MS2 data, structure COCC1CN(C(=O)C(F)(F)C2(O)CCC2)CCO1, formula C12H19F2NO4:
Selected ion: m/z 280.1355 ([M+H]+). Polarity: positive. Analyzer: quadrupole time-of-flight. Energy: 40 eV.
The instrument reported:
big peaks, > 30 %: 83.0300, 85.0455 [C5H6F+], 103.0362 [C5H5F2+]
mid-size peaks, 5–30 %: 70.0300 [C3H4NO+], 71.0502 [C4H7O+], 77.0207 [C3H3F2+], 77.0394, 79.0550, 97.0452 [C6H6F+], 98.0406 [C5H5FN+], 98.0611 [C5H8NO+], 106.0657, 126.0724, 154.0664 [C8H9FNO+], 174.0728 [C8H10F2NO+], 242.1199
Collision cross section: 156.9
